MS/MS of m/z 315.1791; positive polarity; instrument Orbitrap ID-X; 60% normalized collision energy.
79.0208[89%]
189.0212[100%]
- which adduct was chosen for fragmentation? [M+Na]+
- Exact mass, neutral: 292.1899
- Proposed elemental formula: C15H24N4O2
- Enter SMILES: CC(Cn1cc(C2CC2)nn1)NC(=O)C1(C)CCCOC1
